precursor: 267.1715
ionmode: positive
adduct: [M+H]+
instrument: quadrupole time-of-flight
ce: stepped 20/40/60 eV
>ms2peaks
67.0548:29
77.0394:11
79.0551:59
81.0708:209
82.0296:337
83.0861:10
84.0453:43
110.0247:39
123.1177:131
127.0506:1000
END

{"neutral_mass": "266.1630", "precursor_ion": "C14H23N2O3+", "fragments": "127.0506 C5H7N2O2+; 123.1177 C9H15+; 110.0247 C5H4NO2+; 84.0453 C4H6NO+; 82.0296 C4H4NO+; 81.0708 C6H9+; 79.0551 C6H7+", "formula": "C14H22N2O3", "rdbe": "5", "groups": "amide, alcohol", "name": "N-(2-cyclohexyl-1-hydroxypropan-2-yl)-3-methyl-1,2-oxazole-5-carboxamide", "smiles": "Cc1cc(C(=O)NC(C)(CO)C2CCCCC2)on1"}
